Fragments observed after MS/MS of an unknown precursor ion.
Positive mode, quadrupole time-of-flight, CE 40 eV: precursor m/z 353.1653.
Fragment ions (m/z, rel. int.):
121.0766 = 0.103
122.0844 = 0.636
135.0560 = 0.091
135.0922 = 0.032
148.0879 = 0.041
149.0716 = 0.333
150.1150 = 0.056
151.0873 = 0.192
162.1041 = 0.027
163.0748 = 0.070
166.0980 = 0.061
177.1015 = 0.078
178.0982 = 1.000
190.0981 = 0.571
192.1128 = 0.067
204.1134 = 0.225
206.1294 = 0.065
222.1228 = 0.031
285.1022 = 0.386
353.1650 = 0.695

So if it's [M+H]+, the molecule itself is 353.1653 - 1.0073 = 352.1580 Da.
formula_candidates=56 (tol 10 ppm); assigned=C16H24N4O3S; error=+3.2 ppm; rdbe=7
Breaking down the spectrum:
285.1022 C11H17N4O3S+, loss of C5H8
204.1134 C11H14N3O+, loss of C5H11NO2S
190.0981 C10H12N3O+, loss of C6H13NO2S
178.0982 C9H12N3O+, loss of C7H13NO2S
151.0873 C8H11N2O+, loss of C8H14N2O2S
149.0716 C8H9N2O+, loss of C8H16N2O2S
135.0560 C7H7N2O+, loss of C9H18N2O2S
122.0844 C7H10N2+, loss of C9H15N2O3S
121.0766 C7H9N2+, loss of C9H16N2O3S
Output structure C1C(S(=O)(=O)NC2CCCC2)CN1C(=O)c1ccc(N(C)C)nc1, formula C16H24N4O3S.
